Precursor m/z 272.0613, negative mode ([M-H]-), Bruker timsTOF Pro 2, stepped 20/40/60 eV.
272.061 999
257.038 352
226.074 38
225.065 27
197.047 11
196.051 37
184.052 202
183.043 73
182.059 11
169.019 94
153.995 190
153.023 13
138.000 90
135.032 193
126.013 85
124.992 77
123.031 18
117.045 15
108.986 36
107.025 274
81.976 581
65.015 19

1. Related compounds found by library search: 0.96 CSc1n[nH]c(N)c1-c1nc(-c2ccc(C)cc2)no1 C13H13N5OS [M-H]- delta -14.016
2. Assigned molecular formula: C12H11N5OS
3. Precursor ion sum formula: C12H10N5OS-
4. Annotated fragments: 257.038 C11H7N5OS-; 226.074 C11H8N5O-; 196.051 C11H6N3O-; 135.032 C5H3N4O-; 126.013 C4H4N3S-; 108.986 C4HN2S-
5. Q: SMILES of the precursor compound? CSc1n[nH]c(N)c1-c1nc(-c2ccccc2)no1
